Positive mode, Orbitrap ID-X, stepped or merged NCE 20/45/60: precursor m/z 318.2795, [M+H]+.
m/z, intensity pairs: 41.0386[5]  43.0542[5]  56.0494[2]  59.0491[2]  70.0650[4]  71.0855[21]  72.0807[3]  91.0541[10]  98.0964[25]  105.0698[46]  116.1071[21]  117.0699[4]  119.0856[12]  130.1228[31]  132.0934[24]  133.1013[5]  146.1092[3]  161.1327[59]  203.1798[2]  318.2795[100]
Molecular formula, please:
C21H35NO
Identity:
Amorolfine
In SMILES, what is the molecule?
CCC(C)(C)c1ccc(CC(C)CN2CC(C)OC(C)C2)cc1
